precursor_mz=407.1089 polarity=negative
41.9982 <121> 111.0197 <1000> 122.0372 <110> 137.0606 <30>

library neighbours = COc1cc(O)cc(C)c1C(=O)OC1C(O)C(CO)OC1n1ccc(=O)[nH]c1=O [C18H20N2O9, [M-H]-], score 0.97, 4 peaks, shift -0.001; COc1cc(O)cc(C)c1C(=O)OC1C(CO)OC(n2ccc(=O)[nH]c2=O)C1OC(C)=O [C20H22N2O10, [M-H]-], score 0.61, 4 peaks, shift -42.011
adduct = [M-H]-
neutral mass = 408.1169
candidate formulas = C18H20N2O9 (-1.7 ppm), C22H18ClFN4O (+2.1 ppm), C15H21FN2O10 (-4.5 ppm), C11H26ClFN6O3S2 (-4.6 ppm); 99 CHNOPSFCl formulas within 5 ppm
formula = C18H20N2O9
class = Nucleosides, nucleotides, and analogues > Pyrimidine nucleosides
smiles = O=C(OC1C(CO)OC(n2ccc(=O)[nH]c2=O)C1O)c1c(C)cc(O)cc1OC
name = Kipukasin I
reported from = Aspergillus versicolor
instrument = Orbitrap ID-X
collision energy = NCE 60%
